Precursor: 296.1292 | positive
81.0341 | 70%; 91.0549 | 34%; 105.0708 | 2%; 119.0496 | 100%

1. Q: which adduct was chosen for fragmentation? [M+H]+
2. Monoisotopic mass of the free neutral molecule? 295.1208
3. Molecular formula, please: C18H17NO3
4. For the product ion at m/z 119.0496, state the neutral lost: C10H11NO2
5. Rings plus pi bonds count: 11
6. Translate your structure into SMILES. Cc1ccc(C(=O)N(Cc2ccco2)Cc2ccco2)cc1
7. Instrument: Bruker timsTOF Pro 2
8. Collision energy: 40 eV
9. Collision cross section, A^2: 167.0
